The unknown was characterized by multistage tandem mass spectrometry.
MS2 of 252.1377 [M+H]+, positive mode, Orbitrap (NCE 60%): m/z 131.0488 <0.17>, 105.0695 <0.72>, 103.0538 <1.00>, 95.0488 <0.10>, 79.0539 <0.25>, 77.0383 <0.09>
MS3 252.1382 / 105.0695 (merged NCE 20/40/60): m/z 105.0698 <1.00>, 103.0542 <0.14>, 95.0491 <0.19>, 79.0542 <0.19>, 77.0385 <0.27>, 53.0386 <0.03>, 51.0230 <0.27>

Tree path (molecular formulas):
C17H18NO+, minus C9H9NO gives C8H9+
FORMULA: C17H17NO
CLASS: Cinnamic acid amides
NAME: N-Phenethylcinnamamide
SMILES: O=C(C=Cc1ccccc1)NCCc1ccccc1
